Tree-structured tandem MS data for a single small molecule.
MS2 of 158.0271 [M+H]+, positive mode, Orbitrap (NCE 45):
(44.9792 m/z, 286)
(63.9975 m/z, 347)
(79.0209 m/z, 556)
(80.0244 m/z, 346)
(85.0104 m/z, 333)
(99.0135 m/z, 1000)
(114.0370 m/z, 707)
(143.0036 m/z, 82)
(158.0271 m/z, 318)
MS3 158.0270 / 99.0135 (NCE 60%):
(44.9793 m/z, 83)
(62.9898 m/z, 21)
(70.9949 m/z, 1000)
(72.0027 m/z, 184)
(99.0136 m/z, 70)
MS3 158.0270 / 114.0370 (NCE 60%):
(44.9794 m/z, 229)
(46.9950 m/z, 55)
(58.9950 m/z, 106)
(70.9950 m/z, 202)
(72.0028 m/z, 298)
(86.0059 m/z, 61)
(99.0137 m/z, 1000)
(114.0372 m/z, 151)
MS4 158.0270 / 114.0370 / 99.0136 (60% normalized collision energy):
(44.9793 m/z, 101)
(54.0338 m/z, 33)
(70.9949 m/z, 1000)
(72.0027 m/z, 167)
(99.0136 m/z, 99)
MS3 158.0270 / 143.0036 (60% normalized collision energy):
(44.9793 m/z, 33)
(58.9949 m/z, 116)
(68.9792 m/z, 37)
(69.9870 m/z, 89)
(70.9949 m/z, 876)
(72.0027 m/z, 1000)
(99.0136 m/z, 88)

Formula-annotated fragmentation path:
C6H8NO2S+, minus C2H3O2 gives C4H5NS+
C6H8NO2S+, minus CO2 gives C5H8NS+, minus CH3 gives C4H5NS+
C6H8NO2S+, minus CH3 gives C5H5NO2S+
- What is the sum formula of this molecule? C6H7NO2S
- Putative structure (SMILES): C(C)c1ncsc1C(=O)O
